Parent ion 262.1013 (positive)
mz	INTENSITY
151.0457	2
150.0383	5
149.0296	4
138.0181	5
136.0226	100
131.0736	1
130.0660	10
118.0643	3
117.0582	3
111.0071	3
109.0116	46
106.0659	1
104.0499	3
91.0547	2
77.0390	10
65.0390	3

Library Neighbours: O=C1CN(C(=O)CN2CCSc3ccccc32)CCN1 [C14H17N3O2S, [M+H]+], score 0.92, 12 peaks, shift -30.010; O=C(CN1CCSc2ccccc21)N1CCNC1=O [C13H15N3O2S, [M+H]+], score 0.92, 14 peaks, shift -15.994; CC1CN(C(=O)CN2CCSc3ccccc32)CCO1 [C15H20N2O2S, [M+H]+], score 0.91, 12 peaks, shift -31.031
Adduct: [M+H]+
Candidate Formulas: C9H18ClF2NO3 (-1.2 ppm), C13H15N3OS (+1.7 ppm), C10H13F2N3O3 (+5.8 ppm); 23 CHNOPSFCl formulas within 10 ppm
Formula: C13H15N3OS
Smiles: N#CCCNC(=O)CN1CCSc2ccccc21
Instrument: Bruker timsTOF Pro 2
Collision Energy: 60 eV
Ccs: 157.1
